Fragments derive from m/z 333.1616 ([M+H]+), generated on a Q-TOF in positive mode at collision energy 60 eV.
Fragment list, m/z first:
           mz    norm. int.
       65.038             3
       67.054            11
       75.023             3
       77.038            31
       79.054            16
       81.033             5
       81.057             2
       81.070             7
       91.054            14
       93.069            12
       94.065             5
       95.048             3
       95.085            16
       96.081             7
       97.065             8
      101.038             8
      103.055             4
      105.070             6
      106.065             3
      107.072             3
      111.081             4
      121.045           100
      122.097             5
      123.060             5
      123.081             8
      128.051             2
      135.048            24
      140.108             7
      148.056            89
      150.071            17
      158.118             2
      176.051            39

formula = C18H21FN2O3
smiles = Cc1ccc(F)c2[nH]c(C(=O)NC3CCOC34CCOCC4)cc12
